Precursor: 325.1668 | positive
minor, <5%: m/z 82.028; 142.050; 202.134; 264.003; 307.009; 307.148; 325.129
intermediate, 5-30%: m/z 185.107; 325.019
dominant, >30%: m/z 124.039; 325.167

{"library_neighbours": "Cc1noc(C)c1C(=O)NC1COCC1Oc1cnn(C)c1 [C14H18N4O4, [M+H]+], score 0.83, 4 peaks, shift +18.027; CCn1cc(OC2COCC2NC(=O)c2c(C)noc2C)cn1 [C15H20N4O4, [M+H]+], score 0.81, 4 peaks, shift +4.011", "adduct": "[M+H]+", "neutral_mass": "324.1586", "formula": "C18H20N4O2", "fragments": "185.107 C12H13N2+, 124.039 C6H6NO2+", "name": "3,5-dimethyl-N-{2-[4-(1-methyl-1H-pyrazol-4-yl)phenyl]ethyl}-1,2-oxazole-4-carboxamide", "smiles": "Cc1noc(C)c1C(=O)NCCc1ccc(-c2cnn(C)c2)cc1", "instrument": "Orbitrap ID-X", "collision_energy": "NCE 20%"}
